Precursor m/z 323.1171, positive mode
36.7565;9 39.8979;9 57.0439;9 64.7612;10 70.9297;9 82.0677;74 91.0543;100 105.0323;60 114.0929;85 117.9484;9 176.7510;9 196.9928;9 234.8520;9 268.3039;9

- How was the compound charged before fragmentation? [M+H-CH3OH]+
- Composition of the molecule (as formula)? C17H23ClN2O4
- Neutral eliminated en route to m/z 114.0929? C10H8ClNO2
- Any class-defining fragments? 91.0543 = benzyl/tropylium
- Can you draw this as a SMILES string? CNC(=O)C1(COC)CCCN1C(=O)Cc1cccc(OC)c1Cl
- Instrument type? Bruker timsTOF Pro 2
- Which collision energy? 60 eV
